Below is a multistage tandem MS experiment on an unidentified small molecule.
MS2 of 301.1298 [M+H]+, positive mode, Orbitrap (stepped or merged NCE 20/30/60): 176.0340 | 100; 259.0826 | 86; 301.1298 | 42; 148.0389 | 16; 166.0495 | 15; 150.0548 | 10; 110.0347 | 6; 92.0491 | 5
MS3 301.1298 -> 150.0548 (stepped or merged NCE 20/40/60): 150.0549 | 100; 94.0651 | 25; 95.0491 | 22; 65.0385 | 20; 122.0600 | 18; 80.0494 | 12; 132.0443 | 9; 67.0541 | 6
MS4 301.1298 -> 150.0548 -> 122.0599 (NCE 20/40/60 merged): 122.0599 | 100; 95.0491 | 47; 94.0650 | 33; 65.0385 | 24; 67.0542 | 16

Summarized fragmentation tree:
C15H17N4O3+ -(C7H9N3O)-> C8H8NO2+ -(CO)-> C7H8NO+
formula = C15H16N4O3
smiles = CC(C)n1cc(NC(=O)c2ccc3c(c2)NC(=O)CO3)cn1
